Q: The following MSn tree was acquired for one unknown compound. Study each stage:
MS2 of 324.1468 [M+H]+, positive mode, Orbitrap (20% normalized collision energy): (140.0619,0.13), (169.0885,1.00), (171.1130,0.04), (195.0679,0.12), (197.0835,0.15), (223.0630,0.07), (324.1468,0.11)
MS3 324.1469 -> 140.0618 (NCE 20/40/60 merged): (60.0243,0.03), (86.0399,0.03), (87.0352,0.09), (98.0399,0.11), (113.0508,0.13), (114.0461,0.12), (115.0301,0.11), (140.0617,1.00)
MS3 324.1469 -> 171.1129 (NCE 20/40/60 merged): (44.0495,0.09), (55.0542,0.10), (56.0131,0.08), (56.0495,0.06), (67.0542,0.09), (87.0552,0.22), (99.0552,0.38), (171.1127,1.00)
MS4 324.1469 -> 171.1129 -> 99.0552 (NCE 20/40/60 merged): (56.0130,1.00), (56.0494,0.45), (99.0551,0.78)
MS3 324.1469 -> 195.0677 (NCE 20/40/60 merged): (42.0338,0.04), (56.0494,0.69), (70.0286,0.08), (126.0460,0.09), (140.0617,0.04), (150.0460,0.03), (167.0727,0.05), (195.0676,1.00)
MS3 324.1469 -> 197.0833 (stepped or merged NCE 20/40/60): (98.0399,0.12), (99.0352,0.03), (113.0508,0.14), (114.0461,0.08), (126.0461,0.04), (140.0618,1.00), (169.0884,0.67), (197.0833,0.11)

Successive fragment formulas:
C14H19FN5O3+ -(C8H12N2O3)-> C6H7FN3+
C14H19FN5O3+ -(C6H4FN3O)-> C8H15N2O2+ -(C4H8O)-> C4H7N2O+
C14H19FN5O3+ -(C6H11NO2)-> C8H8FN4O+
C14H19FN5O3+ -(C6H9NO2)-> C8H10FN4O+
Top-ranked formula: C14H18FN5O3. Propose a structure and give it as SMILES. O=C(NC1CCOCC1)N1CCN(c2ncc(F)cn2)C(=O)C1.
